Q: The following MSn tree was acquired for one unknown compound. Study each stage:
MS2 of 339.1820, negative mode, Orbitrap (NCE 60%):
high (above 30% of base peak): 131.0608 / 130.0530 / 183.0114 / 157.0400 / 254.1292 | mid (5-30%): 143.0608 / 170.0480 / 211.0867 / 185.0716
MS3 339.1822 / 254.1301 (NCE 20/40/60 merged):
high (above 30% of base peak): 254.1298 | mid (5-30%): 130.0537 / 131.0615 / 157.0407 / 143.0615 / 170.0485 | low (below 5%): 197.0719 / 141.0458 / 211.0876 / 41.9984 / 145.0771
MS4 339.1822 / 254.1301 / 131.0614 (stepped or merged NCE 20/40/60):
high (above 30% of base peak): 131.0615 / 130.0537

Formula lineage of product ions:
C19H23N4O2-, minus C4H7NO gives C15H16N3O-, minus C7H9NO gives C8H7N2-
Ion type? [M-H]-. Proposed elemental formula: C19H24N4O2. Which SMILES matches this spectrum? C1CC1N1CCC(C(=O)Nc2ccc3[nH]c(C(=O)NC)cc3c2)CC1.
